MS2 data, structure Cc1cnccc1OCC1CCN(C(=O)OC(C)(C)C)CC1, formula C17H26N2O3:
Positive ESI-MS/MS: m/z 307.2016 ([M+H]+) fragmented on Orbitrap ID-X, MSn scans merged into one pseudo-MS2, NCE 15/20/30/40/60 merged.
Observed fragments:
- abundant [> 30 %]: 142.086,98.096
- less abundant [5–30 %]: 110.060,69.070,70.065,56.049
- low abundance [≤ 5 %]: 44.049,68.049,307.201,239.129,41.039,69.057,42.034,57.070
